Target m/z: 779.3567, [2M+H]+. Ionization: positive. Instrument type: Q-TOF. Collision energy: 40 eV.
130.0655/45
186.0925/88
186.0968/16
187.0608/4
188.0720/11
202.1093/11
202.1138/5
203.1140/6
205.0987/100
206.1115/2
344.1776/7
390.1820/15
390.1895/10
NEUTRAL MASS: 389.1739
FORMULA: C23H23N3O3
RDBE: 14
SMILES: O=C(CCCc1c[nH]c2ccccc12)NC(Cc1c[nH]c2ccccc12)C(=O)O
